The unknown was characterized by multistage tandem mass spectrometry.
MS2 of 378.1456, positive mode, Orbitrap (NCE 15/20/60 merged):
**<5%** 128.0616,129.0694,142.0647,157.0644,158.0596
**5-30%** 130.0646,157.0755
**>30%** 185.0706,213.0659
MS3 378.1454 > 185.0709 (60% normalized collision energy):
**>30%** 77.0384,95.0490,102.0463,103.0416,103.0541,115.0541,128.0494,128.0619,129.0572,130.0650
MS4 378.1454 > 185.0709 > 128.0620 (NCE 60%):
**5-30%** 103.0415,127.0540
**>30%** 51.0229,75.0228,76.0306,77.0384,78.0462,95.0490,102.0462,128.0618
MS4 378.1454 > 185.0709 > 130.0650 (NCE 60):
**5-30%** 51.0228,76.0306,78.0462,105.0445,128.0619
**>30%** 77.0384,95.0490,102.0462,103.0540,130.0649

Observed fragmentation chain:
C21H20N3O4+ -(C10H11NO3)-> C11H9N2O+ -(C2HNO)-> C9H8N+
{"adduct": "[M+H]+", "formula": "C21H19N3O4", "smiles": "O=C(Cn1nc(-c2ccccc2)ccc1=O)NC(Cc1ccccc1)C(=O)O"}
